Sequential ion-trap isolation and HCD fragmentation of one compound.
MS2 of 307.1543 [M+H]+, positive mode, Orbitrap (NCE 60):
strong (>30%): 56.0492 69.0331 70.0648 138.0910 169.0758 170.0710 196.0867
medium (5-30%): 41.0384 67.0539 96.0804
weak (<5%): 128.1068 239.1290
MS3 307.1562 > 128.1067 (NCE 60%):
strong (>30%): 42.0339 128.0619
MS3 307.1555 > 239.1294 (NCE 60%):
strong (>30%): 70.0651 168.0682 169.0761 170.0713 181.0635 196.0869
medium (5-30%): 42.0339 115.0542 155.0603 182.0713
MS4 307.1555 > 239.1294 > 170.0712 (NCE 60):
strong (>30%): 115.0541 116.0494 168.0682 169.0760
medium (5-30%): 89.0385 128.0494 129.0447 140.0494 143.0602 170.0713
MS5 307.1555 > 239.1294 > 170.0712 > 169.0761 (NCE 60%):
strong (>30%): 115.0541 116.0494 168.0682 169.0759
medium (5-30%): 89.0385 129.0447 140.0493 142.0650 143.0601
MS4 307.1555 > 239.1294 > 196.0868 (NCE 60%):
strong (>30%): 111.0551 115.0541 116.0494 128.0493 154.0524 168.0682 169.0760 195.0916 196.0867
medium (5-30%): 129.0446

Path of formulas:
C18H19N4O+ -(C11H5N3)-> C7H14NO+
C18H19N4O+ -(C4H4O)-> C14H15N4+ -(C4H7N)-> C10H8N3+
C18H19N4O+ -(C4H4O)-> C14H15N4+ -(C2H5N)-> C12H10N3+
{"formula": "C18H18N4O", "smiles": "N#Cc1cnc2ccccc2c1N1CCN(C(=O)C2CC2)CC1"}
